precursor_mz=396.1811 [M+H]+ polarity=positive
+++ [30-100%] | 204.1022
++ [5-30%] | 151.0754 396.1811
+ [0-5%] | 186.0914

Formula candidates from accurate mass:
C16H31ClN3O4P (-0.6 ppm), C23H25NO5 (+1.4 ppm), C16H22F5N5O (-1.6 ppm), C11H28F3N7OS2 (-2.7 ppm); 42 CHNOPSFCl formulas within 5 ppm
Identify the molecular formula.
C23H25NO5
Proposed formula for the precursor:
C23H26NO5+
Which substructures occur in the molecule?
lactone; amide; methoxy; benzene ring; piperidine
Give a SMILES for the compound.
COc1ccc(CCC(=O)N2CCCC3(C2)OC(=O)c2ccccc23)c(OC)c1
Instrument:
Orbitrap ID-X
CE:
NCE 20
